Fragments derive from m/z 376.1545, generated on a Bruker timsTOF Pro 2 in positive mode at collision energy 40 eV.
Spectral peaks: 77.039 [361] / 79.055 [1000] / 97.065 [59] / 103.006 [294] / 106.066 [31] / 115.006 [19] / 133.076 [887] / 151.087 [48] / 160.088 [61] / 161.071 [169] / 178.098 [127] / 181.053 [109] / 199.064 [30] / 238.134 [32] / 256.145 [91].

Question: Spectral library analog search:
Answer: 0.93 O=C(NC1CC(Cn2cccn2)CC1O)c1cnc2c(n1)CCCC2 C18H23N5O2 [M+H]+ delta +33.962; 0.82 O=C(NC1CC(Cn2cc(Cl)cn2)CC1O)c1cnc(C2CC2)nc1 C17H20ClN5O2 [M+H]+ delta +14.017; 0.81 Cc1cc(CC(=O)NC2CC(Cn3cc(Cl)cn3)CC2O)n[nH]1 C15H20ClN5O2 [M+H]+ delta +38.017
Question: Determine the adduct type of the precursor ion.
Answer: [M+H]+
Question: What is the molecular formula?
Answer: C18H22ClN5O2
Question: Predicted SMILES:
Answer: O=C(NC1CC(Cn2cc(Cl)cn2)CC1O)c1cnc2c(n1)CCCC2
